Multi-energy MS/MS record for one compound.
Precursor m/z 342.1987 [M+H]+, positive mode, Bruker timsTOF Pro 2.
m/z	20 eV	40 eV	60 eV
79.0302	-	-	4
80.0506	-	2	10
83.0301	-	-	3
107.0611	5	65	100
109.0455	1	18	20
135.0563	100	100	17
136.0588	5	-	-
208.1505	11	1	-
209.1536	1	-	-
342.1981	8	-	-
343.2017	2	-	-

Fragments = 208.1505 C13H19FN+, 135.0563 C7H7N2O+, 109.0455 C7H6F+
Formula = C20H24FN3O
Name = N-cyclohexyl-N-[(2-fluorophenyl)methyl]-3-(pyrimidin-4-yl)propanamide
Smiles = n1ccc(CCC(=O)N(Cc2ccccc2F)C2CCCCC2)nc1
